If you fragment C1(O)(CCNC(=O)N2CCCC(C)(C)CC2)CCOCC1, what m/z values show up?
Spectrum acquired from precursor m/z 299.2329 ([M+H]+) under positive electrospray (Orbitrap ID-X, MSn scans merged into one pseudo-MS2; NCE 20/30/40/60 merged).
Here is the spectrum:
41.0386;14
55.0542;25
57.0698;8
69.0698;54
84.0807;8
98.0963;7
109.1011;5
112.0756;8
112.1120;9
126.1277;6
154.1225;100
171.1491;19
183.1492;13
263.2117;5
281.2224;54
299.2329;6
